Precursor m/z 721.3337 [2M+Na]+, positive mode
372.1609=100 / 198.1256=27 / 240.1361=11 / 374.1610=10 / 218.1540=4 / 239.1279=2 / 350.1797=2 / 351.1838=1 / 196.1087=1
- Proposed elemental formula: C19H27NO3S
- Fragment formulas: 372.1609 C19H27NNaO3S+, 240.1361 C14H19NNaO+, 218.1540 C14H20NO+, 198.1256 C12H17NNa+
- What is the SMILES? O=C(CS(=O)(=O)C1CCCC1)N1CCCC(c2ccccc2)CC1
- Which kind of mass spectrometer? Bruker timsTOF Pro 2
- CE: 60 eV
- Collision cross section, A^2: 268.6
